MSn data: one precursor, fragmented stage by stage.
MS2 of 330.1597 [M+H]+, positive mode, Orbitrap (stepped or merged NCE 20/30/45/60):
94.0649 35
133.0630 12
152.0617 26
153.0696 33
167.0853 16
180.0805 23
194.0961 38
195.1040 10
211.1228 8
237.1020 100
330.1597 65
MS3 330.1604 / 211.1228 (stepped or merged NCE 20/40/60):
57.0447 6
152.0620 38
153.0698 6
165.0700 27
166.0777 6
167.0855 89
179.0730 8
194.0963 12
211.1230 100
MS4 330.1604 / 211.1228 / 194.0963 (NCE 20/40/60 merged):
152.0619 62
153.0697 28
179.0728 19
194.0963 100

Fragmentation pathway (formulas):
C21H20N3O+, minus C7H5NO gives C14H15N2+, minus H3N gives C14H12N+
FORMULA: C21H19N3O
SMILES: CC(=NNC(=O)Nc1ccccc1)c1ccc(-c2ccccc2)cc1
